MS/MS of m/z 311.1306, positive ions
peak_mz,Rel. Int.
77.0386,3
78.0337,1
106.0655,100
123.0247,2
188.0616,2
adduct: [M+H]+
formula: C17H15FN4O
precursor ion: C17H16FN4O+
fragments: 106.0655 C7H8N+
smiles: O=C(Nc1ccn(CCc2ccncc2)n1)c1ccc(F)cc1
instrument: Bruker timsTOF Pro 2
collision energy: 40 eV
ccs: 238.2
